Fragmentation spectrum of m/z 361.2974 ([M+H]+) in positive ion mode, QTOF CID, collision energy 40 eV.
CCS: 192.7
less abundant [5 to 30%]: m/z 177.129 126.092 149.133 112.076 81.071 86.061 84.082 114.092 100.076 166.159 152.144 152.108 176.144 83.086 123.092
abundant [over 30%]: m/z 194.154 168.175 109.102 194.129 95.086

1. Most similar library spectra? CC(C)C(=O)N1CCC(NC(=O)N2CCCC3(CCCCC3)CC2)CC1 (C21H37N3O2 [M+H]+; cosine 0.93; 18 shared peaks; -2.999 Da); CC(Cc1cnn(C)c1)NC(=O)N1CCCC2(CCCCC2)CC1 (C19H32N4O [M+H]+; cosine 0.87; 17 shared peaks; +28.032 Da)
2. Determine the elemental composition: C21H36N4O
3. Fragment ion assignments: 194.154 C12H20NO+, 194.129 C10H16N3O+, 168.175 C11H22N+, 109.102 C8H13+, 95.086 C7H11+
4. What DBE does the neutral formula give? 6
5. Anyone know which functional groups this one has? urea; pyrazole
6. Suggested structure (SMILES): Cc1nn(C)c(C)c1CCCNC(=O)N1CCCC2(CCCCC2)CC1
